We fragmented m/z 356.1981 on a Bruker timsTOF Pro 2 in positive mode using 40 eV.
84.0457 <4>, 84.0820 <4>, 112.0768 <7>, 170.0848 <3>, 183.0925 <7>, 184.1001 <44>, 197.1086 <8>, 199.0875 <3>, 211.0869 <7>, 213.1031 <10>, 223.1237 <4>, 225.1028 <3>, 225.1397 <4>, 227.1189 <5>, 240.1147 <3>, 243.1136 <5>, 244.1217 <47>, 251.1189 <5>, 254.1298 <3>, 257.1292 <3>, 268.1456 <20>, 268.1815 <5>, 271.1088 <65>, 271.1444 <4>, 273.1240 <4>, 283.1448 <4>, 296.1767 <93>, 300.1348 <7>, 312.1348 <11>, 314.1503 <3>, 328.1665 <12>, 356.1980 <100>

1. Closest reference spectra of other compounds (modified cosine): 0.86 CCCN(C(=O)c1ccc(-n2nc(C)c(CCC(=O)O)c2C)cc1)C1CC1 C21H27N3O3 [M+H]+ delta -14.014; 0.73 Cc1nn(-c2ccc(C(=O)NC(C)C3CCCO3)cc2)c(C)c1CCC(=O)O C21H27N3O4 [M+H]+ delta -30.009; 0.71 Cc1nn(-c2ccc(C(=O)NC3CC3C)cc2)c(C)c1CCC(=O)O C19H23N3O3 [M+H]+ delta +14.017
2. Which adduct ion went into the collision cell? [M+H]+
3. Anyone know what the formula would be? C20H25N3O3
4. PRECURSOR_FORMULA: C20H26N3O3+
5. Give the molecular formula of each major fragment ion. 296.1767 C18H22N3O+; 271.1088 C15H15N2O3+; 268.1456 C16H18N3O+; 244.1217 C14H16N2O2+; 184.1001 C12H12N2+
6. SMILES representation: CCN(C(=O)c1ccc(-n2nc(C)c(CCC(=O)O)c2C)cc1)C1CC1
